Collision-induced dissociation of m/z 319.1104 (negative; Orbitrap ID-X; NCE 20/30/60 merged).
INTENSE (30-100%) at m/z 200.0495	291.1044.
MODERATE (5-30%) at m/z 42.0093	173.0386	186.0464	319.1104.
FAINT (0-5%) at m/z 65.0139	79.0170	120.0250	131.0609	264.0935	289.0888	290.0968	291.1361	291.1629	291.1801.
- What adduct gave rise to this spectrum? [M-H]-
- What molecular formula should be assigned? C17H13FN6
- Compound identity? 5-[5-(4-fluorophenyl)-1H-pyrazol-4-yl]-1-(4-methylphenyl)-1H-tetraazole
- SMILES: Cc1ccc(-n2nnnc2-c2cn[nH]c2-c2ccc(F)cc2)cc1
